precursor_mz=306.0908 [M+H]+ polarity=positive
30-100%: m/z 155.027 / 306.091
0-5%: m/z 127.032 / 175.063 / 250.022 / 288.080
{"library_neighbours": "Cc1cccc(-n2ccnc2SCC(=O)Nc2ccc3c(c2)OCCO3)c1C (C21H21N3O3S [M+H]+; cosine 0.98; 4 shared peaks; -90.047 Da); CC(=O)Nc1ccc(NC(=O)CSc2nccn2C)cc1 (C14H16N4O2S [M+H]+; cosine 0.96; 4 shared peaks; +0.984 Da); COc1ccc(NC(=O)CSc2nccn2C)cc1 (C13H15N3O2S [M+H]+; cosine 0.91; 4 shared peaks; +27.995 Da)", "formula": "C14H15N3O3S", "smiles": "Cn1ccnc1SCC(=O)Nc1ccc2c(c1)OCCO2", "instrument": "Orbitrap ID-X", "collision_energy": "20% (normalized)"}
